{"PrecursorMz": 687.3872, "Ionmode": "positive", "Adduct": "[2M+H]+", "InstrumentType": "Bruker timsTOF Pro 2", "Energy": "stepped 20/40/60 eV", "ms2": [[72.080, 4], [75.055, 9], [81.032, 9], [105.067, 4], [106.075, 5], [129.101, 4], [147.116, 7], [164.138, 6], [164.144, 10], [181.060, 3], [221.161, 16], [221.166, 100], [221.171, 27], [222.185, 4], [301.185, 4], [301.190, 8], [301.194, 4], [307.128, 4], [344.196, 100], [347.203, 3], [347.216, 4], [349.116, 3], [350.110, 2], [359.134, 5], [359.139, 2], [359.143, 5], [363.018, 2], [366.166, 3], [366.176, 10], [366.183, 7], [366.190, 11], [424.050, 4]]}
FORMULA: C19H25N3O3
FRAGMENTS: 344.196 C19H26N3O3+, 221.166 C13H21N2O+, 164.144 C11H18N+, 81.032 C5H5O+, 75.055 C2H7N2O+
NAME: 2-({[(furan-2-yl)methyl]carbamoyl}amino)-N-[2-methyl-2-(2-methylphenyl)propyl]acetamide
SMILES: Cc1ccccc1C(C)(C)CNC(=O)CNC(=O)NCc1ccco1
